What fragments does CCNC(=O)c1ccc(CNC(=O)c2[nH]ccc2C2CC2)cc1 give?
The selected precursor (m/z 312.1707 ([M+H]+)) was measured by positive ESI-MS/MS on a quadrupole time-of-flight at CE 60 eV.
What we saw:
abundant, 30-100%: 106.066 | less abundant, 5-30%: 77.039, 79.055
